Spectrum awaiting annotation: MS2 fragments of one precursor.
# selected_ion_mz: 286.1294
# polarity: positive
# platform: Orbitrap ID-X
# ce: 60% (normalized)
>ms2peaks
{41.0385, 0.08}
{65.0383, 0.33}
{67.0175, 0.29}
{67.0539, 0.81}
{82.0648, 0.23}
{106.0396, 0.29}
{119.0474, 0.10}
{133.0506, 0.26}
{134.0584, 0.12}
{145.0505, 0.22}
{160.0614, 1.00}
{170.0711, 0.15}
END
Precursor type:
[M+H]+
Q: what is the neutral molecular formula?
C14H15N5O2
What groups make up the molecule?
methoxy, pyridine
Any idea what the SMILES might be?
COCC1(Cc2nc(-c3cccn4ncnc34)no2)CC1
